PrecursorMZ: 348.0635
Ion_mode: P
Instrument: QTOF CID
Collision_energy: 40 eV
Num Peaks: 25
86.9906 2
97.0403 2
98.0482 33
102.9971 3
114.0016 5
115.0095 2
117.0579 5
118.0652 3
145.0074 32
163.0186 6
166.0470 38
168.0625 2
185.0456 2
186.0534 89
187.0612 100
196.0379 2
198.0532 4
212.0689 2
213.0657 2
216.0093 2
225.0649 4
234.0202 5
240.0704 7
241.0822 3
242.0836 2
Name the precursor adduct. [M+H]+. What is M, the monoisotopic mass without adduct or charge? 347.0551. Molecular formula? C13H12F3N3O3S. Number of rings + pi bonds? 8. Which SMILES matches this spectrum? Cc1onc(N)c1S(=O)(=O)N1CCc2c1cccc2C(F)(F)F.
